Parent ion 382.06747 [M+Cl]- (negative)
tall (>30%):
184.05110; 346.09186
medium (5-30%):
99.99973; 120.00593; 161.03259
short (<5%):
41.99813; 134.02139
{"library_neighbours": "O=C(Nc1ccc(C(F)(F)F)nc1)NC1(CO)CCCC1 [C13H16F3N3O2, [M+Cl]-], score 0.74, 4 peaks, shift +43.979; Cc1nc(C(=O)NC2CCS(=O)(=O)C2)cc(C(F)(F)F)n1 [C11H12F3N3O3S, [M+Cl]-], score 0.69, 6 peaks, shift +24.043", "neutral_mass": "347.0994", "candidate_formulas": "C12H19FN5O2PS (-0.1 ppm), C11H23FNO6PS (+3.7 ppm), C16H12F3N5O (-3.8 ppm); 43 CHNOPSFCl formulas within 5 ppm", "formula": "C16H12F3N5O", "neutral_losses": "ClH (hydrogen chloride) to 346.09186", "smiles": "Cc1nc(C(=O)Nc2cccc(-c3ccn[nH]3)c2)cc(C(F)(F)F)n1", "instrument": "Orbitrap ID-X, MSn scans merged into one pseudo-MS2", "collision_energy": "stepped or merged NCE 15/20/40/60"}
